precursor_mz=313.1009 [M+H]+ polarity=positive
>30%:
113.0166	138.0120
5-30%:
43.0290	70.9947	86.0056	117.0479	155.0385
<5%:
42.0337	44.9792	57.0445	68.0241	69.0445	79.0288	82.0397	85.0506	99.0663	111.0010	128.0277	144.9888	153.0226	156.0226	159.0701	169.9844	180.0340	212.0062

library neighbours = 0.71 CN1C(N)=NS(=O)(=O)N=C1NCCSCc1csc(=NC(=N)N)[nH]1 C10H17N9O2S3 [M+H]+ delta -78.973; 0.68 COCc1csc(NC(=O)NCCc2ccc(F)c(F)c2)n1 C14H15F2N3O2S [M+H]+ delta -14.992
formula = C10H16N8S2
fragments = 155.0385 C5H7N4S+, 138.0120 C5H4N3S+, 117.0479 C4H9N2S+, 113.0166 C4H5N2S+, 70.9947 C3H3S+
smiles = CN=C(NC#N)NCCSCc1csc(N=C(N)N)n1
name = Tiotidine
instrument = Orbitrap ID-X
collision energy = 60% (normalized)
